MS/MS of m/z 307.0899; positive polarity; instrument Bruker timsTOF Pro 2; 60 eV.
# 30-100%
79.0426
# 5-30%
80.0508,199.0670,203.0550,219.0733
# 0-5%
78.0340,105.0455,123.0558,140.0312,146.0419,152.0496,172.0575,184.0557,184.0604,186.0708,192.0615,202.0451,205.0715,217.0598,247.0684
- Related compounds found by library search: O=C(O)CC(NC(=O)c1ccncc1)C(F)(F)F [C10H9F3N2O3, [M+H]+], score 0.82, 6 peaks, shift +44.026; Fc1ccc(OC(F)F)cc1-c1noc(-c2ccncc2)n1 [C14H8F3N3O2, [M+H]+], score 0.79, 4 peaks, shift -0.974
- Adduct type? [M+H]+
- Possible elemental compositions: C18H14N2OS (-0.2 ppm), C15H12F2N2O3 (+3.3 ppm), C8H20FN2O5PS (+3.8 ppm), C9H21Cl2FN4S (-7.1 ppm), C10H12F6N2O2 (+7.6 ppm); 65 CHNOPSFCl formulas within 10 ppm
- Neutral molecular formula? C15H12F2N2O3
- SMILES: COC(=O)C(NC(=O)c1ccncc1)c1cc(F)ccc1F
